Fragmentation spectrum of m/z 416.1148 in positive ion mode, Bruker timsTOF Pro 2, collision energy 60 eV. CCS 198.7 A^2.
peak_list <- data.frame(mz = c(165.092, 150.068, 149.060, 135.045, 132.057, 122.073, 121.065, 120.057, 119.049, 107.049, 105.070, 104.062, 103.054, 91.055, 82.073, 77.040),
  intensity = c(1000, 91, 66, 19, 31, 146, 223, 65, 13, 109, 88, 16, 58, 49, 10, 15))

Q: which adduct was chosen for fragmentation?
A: [M+Na]+
Q: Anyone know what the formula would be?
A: C19H23NO6S
Q: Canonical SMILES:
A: c1(S(=O)(=O)N(C)Cc2cc(OC)c(OC)cc2C)ccc2c(c1)OCCO2
